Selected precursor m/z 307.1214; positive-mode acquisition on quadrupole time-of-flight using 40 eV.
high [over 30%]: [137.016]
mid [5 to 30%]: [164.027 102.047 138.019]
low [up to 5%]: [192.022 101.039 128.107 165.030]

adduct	[M+H]+
formula	C16H19ClN2O2
smiles	CC1CN(Cc2coc(-c3cccc(Cl)c3)n2)CC(C)O1
